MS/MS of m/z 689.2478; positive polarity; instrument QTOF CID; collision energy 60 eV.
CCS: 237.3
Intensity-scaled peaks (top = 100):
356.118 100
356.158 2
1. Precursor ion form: [2M+Na]+
2. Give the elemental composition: C14H18F3N3O3
3. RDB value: 6
